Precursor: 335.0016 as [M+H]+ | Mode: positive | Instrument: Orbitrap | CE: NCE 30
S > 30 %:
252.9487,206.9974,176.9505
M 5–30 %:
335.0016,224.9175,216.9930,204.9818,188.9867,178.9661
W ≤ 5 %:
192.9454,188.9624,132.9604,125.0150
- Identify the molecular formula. C12H12Cl2N2O3S
- functional_groups: benzene ring; imidazole; aryl chloride
- Annotation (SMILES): CCOc1cc(Cl)c(S(=O)(=O)n2ccnc2C)cc1Cl
